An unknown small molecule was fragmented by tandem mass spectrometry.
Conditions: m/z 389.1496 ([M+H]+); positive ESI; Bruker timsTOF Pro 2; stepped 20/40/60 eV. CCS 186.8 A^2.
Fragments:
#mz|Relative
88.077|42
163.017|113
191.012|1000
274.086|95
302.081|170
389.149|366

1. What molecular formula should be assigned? C18H20F4N2O3
2. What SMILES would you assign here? O=C(c1cc(C(F)(F)F)ccc1F)N1CCCC(C(=O)N2CCOCC2)C1
